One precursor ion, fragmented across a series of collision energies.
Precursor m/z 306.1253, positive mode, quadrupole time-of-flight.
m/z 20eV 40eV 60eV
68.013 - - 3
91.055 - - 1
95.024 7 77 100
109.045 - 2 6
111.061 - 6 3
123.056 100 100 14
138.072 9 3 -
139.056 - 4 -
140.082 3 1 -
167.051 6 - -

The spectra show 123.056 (C6H7N2O+) as the strongest signal at low energy, with 95.024 (C4H3N2O+) taking its place at high energy.
Q: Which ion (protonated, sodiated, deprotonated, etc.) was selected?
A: [M+H]+
Q: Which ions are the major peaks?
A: 123.056 C6H7N2O+, 95.024 C4H3N2O+
Q: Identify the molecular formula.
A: C15H16FN3O3
Q: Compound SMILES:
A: CCn1cc(C(=O)NC(C(=O)O)c2ccc(F)c(C)c2)cn1
Q: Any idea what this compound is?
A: 2-[(1-ethyl-1H-pyrazol-4-yl)formamido]-2-(4-fluoro-3-methylphenyl)acetic acid
